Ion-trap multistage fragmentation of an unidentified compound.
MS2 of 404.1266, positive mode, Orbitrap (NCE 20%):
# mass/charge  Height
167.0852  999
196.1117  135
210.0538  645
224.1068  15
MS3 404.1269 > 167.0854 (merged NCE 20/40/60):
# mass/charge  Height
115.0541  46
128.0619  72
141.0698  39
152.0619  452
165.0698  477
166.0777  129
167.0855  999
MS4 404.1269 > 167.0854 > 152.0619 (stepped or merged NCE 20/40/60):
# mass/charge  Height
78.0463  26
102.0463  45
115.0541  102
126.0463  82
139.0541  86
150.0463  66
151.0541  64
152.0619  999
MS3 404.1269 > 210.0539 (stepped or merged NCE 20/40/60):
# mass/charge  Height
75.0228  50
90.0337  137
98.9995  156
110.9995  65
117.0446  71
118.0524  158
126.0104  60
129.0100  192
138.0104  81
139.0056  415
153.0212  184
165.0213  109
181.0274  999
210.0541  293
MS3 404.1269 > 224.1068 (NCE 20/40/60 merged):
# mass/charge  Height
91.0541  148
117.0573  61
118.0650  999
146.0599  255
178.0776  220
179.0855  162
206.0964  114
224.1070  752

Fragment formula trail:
C22H19ClN5O+ -(C9H8ClN5O)-> C13H11+ -(CH3)-> C12H8+
C22H19ClN5O+ -(C14H10O)-> C8H9ClN5+
C22H19ClN5O+ -(C7H5ClN4)-> C15H14NO+
What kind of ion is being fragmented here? [M+H]+. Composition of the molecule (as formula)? C22H18ClN5O. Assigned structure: O=C(NCc1nnnn1-c1ccc(Cl)cc1)C(c1ccccc1)c1ccccc1.
